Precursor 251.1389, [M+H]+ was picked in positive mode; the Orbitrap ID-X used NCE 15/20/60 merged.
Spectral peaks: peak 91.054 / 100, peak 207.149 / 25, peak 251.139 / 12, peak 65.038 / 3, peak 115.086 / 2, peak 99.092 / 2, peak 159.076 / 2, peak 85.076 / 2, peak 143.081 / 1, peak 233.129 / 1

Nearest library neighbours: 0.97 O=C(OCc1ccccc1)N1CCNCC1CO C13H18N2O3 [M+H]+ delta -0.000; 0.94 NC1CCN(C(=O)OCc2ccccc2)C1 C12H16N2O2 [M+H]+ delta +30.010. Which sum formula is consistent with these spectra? C13H18N2O3. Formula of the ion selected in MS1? C13H19N2O3+. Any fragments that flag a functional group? 91.054 = benzyl/tropylium. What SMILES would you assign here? O=C(OCc1ccccc1)N1CCNC(CO)C1.
